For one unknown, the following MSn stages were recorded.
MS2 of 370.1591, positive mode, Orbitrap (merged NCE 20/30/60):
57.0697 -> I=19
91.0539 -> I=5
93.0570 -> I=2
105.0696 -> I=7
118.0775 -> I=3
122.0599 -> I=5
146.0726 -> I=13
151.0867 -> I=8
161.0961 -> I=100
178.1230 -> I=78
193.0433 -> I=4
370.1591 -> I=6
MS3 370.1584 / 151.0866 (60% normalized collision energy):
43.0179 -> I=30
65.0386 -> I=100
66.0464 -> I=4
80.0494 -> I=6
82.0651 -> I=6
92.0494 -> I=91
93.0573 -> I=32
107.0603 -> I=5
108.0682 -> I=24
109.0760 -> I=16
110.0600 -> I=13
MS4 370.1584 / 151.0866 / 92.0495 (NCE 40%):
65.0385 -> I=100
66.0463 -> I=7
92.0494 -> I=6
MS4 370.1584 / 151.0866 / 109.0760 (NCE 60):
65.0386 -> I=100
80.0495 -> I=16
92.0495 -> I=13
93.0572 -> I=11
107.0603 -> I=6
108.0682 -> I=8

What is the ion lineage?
C20H24N3O2S+, minus C12H13NOS gives C8H11N2O+, minus C2H5NO gives C6H6N+
C20H24N3O2S+, minus C12H13NOS gives C8H11N2O+, minus C2H2O gives C6H9N2+
Q: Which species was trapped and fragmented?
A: [M+H]+
Q: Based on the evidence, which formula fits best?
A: C20H23N3O2S
Q: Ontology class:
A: Benzene and substituted derivatives / N-phenylthioureas
Q: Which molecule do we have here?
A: Tenovin-1
Q: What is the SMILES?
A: CC(=O)Nc1ccc(NC(=S)NC(=O)c2ccc(C(C)(C)C)cc2)cc1
